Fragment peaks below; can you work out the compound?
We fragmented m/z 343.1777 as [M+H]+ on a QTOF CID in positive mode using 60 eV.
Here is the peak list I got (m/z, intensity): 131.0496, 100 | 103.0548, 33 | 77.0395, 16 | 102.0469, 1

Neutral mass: 342.1692. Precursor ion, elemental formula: C18H23N4O3+. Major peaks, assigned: 131.0496 C9H7O+; 103.0548 C8H7+; 77.0395 C6H5+. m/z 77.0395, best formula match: C6H5+. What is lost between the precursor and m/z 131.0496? C9H16N4O2. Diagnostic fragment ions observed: 77.0395 = phenyl. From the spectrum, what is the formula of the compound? C18H22N4O3. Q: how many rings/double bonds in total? 10. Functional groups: methoxy; tertiary amine; benzene ring; pyrrolidine; furan. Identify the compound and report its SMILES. c1(=O)[nH]nc(C2CC(OC)CN2Cc2coc3ccccc23)n1CC.
